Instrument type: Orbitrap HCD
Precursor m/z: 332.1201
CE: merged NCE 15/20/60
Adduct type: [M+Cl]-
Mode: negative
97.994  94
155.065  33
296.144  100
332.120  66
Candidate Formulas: C13H25ClFNO3 (0.0 ppm), C12H25FNO4P (+0.6 ppm), C14H23N3O2S (-1.3 ppm), C12H17F2N7 (-2.2 ppm), C11H21F2N3O4 (+2.3 ppm); 10 CHNOPSFCl formulas within 5 ppm
Formula: C14H23N3O2S
Fragments: 296.144 C14H22N3O2S-, 155.065 C7H11N2S-, 97.994 C3H2N2S-
Smiles: CC(C)(C)c1cnc(NC(=O)NC2CC(O)C2(C)C)s1
